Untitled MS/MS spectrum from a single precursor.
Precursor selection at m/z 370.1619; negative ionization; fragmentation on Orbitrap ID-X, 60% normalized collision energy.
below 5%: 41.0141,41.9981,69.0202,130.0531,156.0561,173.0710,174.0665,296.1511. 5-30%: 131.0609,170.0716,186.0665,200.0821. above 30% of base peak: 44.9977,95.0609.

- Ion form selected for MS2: [M+HCOO]-
- Which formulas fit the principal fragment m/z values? 95.0609 C5H7N2-
- what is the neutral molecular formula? C16H19N7O
- Degree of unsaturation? 11
- Which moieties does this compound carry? amide; benzene ring; pyrazole
- Structure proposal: c1(-n2cnnn2)cc(C(=O)NCCn2nc(C)cc2C)ccc1C
- Structure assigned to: EiM08-40251
